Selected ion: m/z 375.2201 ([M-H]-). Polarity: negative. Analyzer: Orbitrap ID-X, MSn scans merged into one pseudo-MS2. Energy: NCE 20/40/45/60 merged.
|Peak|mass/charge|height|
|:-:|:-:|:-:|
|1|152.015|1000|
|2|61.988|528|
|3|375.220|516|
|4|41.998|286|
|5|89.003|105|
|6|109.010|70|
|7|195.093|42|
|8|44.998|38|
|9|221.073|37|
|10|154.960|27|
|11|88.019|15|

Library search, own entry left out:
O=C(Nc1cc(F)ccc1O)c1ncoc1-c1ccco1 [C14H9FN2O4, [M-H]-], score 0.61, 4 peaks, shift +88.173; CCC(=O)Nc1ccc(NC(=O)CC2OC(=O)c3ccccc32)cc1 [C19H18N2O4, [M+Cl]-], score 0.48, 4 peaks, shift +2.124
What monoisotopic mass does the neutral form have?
376.2275
Which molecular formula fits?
C20H29FN4O2
Substructure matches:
secondary amine; aniline nitrogen; urea; benzene ring; piperidine; morpholine; pyrrolidine
Report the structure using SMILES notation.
O=C(Nc1cc(F)cc(N2CCOCC2)c1)N1CCC(C2CCCN2)CC1
